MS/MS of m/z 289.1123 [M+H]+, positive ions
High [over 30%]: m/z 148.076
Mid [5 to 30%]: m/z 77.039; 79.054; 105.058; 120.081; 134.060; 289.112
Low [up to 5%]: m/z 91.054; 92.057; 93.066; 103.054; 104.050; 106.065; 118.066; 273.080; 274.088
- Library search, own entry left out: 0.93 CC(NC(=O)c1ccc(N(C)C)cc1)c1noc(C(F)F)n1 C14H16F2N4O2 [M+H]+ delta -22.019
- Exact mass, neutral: 288.1045
- Neutral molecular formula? C14H16N4OS
- Assigned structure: CN(C)c1ccc(C(=O)Nc2nnc(C3CC3)s2)cc1
- Instrument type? Bruker timsTOF Pro 2
- Energy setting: 20/40/60 eV combined
- Collision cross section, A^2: 169.3
